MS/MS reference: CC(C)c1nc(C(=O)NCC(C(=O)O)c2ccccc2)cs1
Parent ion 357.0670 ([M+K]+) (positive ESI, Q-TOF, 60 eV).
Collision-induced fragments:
dominant, over 30%: [103.056 [C8H7+] / 117.057 [C8H7N+]]
intermediate, 5 to 30%: [118.077 / 119.087 / 270.000]
